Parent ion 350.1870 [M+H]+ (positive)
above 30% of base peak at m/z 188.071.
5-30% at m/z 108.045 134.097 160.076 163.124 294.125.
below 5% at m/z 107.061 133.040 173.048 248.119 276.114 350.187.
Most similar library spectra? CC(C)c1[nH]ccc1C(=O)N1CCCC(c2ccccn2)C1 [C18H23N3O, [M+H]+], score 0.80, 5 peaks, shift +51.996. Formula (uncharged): C21H23N3O2. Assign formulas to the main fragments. 294.125 C17H16N3O2+; 188.071 C11H10NO2+; 163.124 C10H15N2+; 160.076 C10H10NO+; 108.045 C6H6NO+. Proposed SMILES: CC1(C)C(=O)Nc2ccc(C(=O)N3CC(C)(C)C3c3cccnc3)cc21. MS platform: Bruker timsTOF Pro 2. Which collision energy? 40 eV. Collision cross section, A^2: 198.5.
